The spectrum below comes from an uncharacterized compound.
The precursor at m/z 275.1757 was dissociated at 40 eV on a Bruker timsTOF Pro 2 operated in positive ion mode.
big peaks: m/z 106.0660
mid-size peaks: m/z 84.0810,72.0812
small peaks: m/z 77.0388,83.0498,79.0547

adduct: [M+H]+
formula: C16H22N2O2
smiles: c1cccc(NC(=O)CN(CC2CCOC2)C2CC2)c1
